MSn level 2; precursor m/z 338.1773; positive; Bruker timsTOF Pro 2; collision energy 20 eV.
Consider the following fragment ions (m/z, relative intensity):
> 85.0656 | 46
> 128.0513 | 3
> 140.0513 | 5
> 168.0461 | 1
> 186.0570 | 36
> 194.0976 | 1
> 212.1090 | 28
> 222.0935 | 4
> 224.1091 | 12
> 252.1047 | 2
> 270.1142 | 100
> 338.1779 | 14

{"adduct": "[M+H]+", "formula": "C18H24FNO4", "smiles": "O=C(COC1CCCC1)Nc1cc(F)ccc1OCC1CCCO1"}
